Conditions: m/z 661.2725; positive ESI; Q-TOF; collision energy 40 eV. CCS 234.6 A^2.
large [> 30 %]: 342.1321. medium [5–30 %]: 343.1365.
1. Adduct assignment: [2M+Na]+
2. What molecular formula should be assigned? C17H21NO5
